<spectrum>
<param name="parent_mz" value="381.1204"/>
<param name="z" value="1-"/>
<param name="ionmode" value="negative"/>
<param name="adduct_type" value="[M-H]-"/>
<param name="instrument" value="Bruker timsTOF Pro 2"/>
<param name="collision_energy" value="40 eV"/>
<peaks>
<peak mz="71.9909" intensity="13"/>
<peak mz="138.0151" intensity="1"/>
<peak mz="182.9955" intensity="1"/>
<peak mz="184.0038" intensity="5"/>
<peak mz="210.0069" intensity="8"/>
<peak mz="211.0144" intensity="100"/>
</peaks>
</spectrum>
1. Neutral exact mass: 382.1275
2. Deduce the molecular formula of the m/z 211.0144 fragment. C9H5F2N2S-
3. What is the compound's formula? C17H20F2N4O2S
4. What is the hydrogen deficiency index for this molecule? 9
5. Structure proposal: CC(C)NC(=O)CN(C)CC(=O)Nc1nc(-c2ccc(F)c(F)c2)cs1
